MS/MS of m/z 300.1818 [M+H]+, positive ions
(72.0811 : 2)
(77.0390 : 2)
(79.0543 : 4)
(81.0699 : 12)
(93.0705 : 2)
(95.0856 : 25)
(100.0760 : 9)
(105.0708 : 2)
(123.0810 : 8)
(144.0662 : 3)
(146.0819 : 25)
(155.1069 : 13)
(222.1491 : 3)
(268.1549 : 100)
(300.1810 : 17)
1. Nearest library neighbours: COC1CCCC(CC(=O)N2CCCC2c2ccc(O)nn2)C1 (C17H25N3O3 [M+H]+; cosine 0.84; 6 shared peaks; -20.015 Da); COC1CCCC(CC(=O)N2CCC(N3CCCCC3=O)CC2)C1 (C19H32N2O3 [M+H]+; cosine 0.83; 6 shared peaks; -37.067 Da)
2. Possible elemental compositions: C15H25NO5 (+4.2 ppm), C15H26ClN3O (-6.4 ppm), C10H26ClN5O3 (+7.0 ppm); 17 CHNOPSFCl formulas within 10 ppm
3. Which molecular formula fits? C15H25NO5
4. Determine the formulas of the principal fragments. 268.1549 C14H22NO4+, 155.1069 C9H15O2+, 146.0819 C6H12NO3+, 123.0810 C8H11O+, 100.0760 C5H10NO+, 95.0856 C7H11+, 81.0699 C6H9+, 79.0543 C6H7+
5. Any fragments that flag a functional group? 100.0760 = methylene-morpholinium
6. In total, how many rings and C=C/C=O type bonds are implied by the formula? 4
7. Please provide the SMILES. COC1CCCC(CC(=O)N2CC(C)OC(C(=O)O)C2)C1
8. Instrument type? Bruker timsTOF Pro 2
9. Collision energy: stepped 20/40/60 eV
